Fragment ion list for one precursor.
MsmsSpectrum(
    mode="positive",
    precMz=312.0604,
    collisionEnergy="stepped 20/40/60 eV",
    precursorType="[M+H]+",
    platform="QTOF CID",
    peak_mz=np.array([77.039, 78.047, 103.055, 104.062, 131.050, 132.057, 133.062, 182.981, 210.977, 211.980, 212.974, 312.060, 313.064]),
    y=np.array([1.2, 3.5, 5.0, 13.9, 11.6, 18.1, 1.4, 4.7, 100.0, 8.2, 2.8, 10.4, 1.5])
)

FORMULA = C14H18BrNO2
SMILES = C1COc2c1cc(Br)cc2CNC1CCCC1O
